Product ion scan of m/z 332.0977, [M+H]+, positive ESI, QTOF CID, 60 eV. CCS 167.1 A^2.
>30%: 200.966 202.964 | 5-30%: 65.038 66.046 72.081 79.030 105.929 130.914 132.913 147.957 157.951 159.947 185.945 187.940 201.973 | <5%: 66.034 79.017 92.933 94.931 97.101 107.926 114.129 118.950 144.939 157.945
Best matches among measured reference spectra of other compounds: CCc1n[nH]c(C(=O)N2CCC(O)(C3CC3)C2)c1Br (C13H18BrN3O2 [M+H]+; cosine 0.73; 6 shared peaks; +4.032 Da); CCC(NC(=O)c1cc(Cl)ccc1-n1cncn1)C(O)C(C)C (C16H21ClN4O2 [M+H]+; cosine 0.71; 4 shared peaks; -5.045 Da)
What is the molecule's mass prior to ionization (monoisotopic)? 331.0895
What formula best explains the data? C13H22BrN3O2
Structure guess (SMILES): CCc1n[nH]c(C(=O)NC(C(C)C)C(C)(C)O)c1Br
Structure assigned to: 4-bromo-3-ethyl-N-[(3S)-2-hydroxy-2,4-dimethylpentan-3-yl]-1H-pyrazole-5-carboxamide
